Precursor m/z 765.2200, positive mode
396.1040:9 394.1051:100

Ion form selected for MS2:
[2M+Na]+
Elemental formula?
C15H21N3O6S
Which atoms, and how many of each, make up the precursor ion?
C30H42N6NaO12S2+
Instrument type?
Bruker timsTOF Pro 2
Which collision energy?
20 eV
CCS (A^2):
260.5
